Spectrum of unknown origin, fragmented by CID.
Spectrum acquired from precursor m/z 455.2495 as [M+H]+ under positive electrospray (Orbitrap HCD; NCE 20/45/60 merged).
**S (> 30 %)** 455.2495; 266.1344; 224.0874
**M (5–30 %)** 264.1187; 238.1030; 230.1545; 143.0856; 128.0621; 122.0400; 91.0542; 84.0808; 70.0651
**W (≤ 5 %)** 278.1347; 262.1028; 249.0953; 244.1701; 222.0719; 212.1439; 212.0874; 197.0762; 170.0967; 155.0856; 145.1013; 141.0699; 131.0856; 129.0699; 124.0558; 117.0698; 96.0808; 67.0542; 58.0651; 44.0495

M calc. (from [M+H]+): 455.2495 - 1.0073 = 454.2422 Da
Elemental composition C30H31FN2O (+0.4 ppm, RDBE 16), picked from 63 formulas within 5 ppm.
Consistent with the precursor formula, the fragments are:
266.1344 C18H17FN+, loss of C12H15NO
264.1187 C18H15FN+, loss of C12H17NO
238.1030 C16H13FN+, loss of C14H19NO
230.1545 C15H20NO+, loss of C15H12FN
224.0874 C15H11FN+, loss of C15H21NO
84.0808 C5H10N+, loss of C25H22FNO; tetrahydropyridinium (piperidine type)
70.0651 C4H8N+, loss of C26H24FNO
Thus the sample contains Siramesine (C30H31FN2O), drawn as Fc1ccc(-n2cc(CCCCN3CCC4(CC3)OCc3ccccc34)c3ccccc32)cc1.
